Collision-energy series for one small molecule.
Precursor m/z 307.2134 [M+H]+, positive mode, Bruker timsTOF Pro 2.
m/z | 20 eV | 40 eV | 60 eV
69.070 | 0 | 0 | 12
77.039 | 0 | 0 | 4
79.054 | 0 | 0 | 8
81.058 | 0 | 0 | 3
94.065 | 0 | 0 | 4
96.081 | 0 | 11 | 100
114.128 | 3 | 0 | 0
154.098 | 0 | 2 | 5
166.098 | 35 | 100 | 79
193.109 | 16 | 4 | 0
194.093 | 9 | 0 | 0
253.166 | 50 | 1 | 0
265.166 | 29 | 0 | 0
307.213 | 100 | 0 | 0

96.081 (C6H10N+) becomes the base peak at high energy, while 307.213 (C16H27N4O2+) holds that role at low energy.
Question: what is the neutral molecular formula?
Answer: C16H26N4O2
Question: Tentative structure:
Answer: CC(C)N(C(=O)Cn1nc2n(c1=O)CCCCC2)C1CCC1
Question: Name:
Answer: N-cyclobutyl-2-{3-oxo-2H,3H,5H,6H,7H,8H,9H-[1,2,4]triazolo[4,3-a]azepin-2-yl}-N-(propan-2-yl)acetamide
